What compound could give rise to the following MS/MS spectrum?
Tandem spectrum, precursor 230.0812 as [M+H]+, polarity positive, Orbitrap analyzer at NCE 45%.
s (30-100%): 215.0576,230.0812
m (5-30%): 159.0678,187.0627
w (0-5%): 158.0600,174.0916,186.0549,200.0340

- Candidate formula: C13H11NO3
- Translate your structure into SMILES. c12ccoc1nc1cc(OC)ccc1c2OC
- Name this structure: Evolitrine
- Producer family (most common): Rutaceae
